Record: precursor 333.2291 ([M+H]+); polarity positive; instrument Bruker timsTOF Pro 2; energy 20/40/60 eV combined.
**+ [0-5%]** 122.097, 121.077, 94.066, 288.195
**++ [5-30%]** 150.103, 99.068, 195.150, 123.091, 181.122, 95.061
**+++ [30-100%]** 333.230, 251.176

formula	C18H28N4O2
smiles	Cn1cc(C2(C)CN(CCCC3(C#N)CCOCC3)CCO2)cn1
name	4-{3-[2-methyl-2-(1-methyl-1H-pyrazol-4-yl)morpholin-4-yl]propyl}oxane-4-carbonitrile
